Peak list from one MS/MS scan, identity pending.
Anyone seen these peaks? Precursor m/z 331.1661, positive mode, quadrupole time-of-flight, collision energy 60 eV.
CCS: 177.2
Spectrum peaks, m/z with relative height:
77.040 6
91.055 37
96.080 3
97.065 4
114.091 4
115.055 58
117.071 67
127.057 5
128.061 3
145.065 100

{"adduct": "[M+H]+", "formula": "C18H22N2O4", "smiles": "CC(C(=O)NCC1(C(N)=O)CCOCC1)c1cc2ccccc2o1"}
